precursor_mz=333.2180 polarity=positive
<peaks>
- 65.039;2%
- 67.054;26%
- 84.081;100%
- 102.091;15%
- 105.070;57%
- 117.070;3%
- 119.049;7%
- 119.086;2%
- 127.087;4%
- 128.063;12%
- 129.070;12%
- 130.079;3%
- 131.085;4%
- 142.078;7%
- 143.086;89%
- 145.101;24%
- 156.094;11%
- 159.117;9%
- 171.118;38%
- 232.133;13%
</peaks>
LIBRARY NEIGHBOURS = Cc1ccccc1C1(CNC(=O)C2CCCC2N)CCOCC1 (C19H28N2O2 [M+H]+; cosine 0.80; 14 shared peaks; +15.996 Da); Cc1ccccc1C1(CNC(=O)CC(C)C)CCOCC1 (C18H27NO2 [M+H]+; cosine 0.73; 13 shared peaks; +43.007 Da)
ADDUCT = [M+H]+
CANDIDATE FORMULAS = C19H28N2O3 (+2.2 ppm), C14H29ClN6O (+4.8 ppm), C12H25FN8O2 (+6.8 ppm), C24H28O (-9.9 ppm); 19 CHNOPSFCl formulas within 10 ppm
FORMULA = C19H28N2O3
SMILES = Cc1ccc(C2(CNC(=O)NCC3(O)CCC3)CCOCC2)cc1
INSTRUMENT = Bruker timsTOF Pro 2
COLLISION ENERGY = 40 eV
CCS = 178.9
